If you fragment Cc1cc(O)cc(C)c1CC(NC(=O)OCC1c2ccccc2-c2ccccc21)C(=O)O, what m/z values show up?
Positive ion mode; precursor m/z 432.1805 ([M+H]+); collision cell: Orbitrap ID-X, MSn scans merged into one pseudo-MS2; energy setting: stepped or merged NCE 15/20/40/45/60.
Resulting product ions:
Large [> 30 %]: 179.0853 [C14H11+] 178.0775 [C14H10+] 151.0751 [C9H11O2+] 193.0857 [C11H13O3+]
Medium [5–30 %]: 210.1125 [C11H16NO3+] 123.0803 [C8H11O+] 147.0802 [C10H11O+] 152.0619 [C12H8+] 108.0568 [C7H8O+] 164.1068 [C10H14NO+] 119.0853 [C9H11+] 91.0541 [C7H7+]
